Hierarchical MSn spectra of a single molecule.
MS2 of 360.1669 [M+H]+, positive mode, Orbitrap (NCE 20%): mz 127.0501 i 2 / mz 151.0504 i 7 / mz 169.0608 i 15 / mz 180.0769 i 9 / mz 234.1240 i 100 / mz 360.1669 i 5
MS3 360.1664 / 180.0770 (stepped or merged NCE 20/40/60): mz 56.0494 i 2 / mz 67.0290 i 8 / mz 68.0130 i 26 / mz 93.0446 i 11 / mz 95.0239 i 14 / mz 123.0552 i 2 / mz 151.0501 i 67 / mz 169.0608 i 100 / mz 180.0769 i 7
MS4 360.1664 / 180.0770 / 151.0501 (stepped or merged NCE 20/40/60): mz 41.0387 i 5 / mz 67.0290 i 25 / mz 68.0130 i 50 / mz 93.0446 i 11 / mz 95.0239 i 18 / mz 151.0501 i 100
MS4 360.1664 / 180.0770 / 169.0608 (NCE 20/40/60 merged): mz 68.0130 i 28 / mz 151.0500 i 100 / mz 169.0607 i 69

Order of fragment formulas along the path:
C17H22N5O4+, minus C9H12N2O2 gives C8H10N3O2+, minus CH3N gives C7H7N2O2+
formula: C17H21N5O4
smiles: n1cc(OC)cnc1OC1CCN(C(=O)c2cc3n(n2)CCCO3)CC1
